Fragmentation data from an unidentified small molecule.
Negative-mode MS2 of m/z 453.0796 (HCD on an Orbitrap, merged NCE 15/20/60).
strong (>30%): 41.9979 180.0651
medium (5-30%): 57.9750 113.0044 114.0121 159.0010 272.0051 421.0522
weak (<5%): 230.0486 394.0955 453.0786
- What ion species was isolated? [M-H]-
- Formula, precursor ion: C20H17N6O3S2-
- Fragment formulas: 421.0522 C19H13N6O2S2-, 57.9750 CNS-, 41.9979 CNO-
- Elemental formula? C20H18N6O3S2
- What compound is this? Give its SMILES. COc1cccc(OC)c1C(=O)NC(=S)Nc1cccc(-c2nn3c(C)nnc3s2)c1
- Which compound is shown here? 2,6-dimethoxy-N-{[3-(3-methyl[1,2,4]triazolo[3,4-b][1,3,4]thiadiazol-6-yl)phenyl]carbamothioyl}benzamide
